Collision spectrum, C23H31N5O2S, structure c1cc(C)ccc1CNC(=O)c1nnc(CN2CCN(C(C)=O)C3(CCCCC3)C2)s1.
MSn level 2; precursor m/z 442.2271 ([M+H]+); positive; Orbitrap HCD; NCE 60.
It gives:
1) 44.0493 Th, 6 C2H6N+
2) 58.0649 Th, 3 C3H8N+
3) 67.0540 Th, 3 C5H7+
4) 86.0597 Th, 100 C4H8NO+
5) 93.0696 Th, 3 C7H9+
6) 95.0853 Th, 12 C7H11+
7) 105.0696 Th, 7 C8H9+
8) 110.0962 Th, 7 C7H12N+
9) 115.0864 Th, 3 C5H11N2O+
10) 124.1119 Th, 26 C8H14N+
11) 166.1228 Th, 3 C10H16NO+
12) 167.1543 Th, 28 C10H19N2+
